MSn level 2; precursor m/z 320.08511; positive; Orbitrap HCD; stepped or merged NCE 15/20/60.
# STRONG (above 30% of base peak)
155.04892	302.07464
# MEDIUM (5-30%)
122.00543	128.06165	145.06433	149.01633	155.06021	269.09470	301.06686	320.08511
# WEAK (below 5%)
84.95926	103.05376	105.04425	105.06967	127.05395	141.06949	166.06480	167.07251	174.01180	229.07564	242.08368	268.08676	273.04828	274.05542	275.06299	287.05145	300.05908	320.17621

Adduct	[M+H]+
Formula	C18H13N3OS
Smiles	N(C(=O)c1cccc2ccccc12)c1c(C)ccc2nsnc12
